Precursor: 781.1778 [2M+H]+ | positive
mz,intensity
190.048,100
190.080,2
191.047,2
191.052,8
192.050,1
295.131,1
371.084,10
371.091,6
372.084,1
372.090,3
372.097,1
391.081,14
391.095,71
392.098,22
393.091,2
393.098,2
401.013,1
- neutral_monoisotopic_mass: 390.0861
- What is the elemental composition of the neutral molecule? C16H17F3N2O4S
- Propose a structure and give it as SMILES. CN(C)S(=O)(=O)c1ccc(OCCn2cc(C(F)(F)F)ccc2=O)cc1
- Which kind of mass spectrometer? Bruker timsTOF Pro 2
- Collision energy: 20/40/60 eV combined
- Collision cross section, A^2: 256.1
